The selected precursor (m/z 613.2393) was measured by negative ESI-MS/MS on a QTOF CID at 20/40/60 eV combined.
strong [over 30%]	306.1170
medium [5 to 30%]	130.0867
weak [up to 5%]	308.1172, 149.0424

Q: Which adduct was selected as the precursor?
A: [2M-H]-
Q: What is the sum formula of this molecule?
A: C16H21NO3S
Q: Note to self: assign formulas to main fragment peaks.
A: 306.1170 C16H20NO3S-, 149.0424 C9H9S-, 130.0867 C6H12NO2-
Q: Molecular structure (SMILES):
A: O=C(NC(CC)CCC(=O)O)C1CCSc2ccccc21
